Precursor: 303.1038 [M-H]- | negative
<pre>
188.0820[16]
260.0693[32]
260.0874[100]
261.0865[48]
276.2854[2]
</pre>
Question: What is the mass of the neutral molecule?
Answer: 304.1106
Question: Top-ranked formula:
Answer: C13H16N6OS
Question: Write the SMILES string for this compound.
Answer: Nc1nnnn1-c1cccc(C(=O)N2CCCSCC2)c1
Question: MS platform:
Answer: Bruker timsTOF Pro 2
Question: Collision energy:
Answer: 40 eV
Question: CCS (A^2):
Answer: 179.1
